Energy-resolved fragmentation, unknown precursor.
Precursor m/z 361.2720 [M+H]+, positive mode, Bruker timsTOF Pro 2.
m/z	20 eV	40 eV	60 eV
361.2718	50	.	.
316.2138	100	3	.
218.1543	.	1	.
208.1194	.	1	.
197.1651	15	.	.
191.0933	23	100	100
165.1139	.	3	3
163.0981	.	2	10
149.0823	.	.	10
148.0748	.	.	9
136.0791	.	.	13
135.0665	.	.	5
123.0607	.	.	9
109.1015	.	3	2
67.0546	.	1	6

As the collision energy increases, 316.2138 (C17H26N5O+) gives way to 191.0933 (C9H11N4O+) as the dominant ion.
FRAGMENTS	316.2138 C17H26N5O+, 197.1651 C11H21N2O+, 191.0933 C9H11N4O+, 163.0981 C8H11N4+
FORMULA	C19H32N6O
SMILES	CC1=C(C(=O)NCC2(N(C)C)CCCCCC2)C(C)n2ncnc2N1C
